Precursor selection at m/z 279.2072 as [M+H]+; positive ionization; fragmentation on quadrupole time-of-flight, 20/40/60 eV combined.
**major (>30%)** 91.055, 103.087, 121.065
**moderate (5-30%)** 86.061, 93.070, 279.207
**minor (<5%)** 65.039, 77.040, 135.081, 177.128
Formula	C16H26N2O2
Smiles	CCN(C)C(=O)NC(Cc1ccccc1OC)C(C)C
